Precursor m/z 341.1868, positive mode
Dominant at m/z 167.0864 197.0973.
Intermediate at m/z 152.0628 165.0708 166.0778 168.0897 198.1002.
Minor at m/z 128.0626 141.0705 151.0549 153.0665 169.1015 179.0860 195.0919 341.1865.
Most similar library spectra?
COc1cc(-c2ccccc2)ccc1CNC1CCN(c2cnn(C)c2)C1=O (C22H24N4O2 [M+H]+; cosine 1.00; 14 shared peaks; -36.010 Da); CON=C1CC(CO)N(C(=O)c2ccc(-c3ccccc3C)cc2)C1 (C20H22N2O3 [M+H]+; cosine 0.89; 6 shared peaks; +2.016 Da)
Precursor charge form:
[M+H]+
Formula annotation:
C20H24N2O3
Main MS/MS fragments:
197.0973 C14H13O+, 167.0864 C13H11+, 165.0708 C13H9+, 152.0628 C12H8+
What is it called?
(2S,4S)-4-methoxy-1-({3-methoxy-[1,1'-biphenyl]-4-yl}methyl)pyrrolidine-2-carboxamide
Please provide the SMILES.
COc1cc(-c2ccccc2)ccc1CN1CC(OC)CC1C(N)=O
Instrument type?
Bruker timsTOF Pro 2
Energy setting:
stepped 20/40/60 eV
CCS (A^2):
183.5
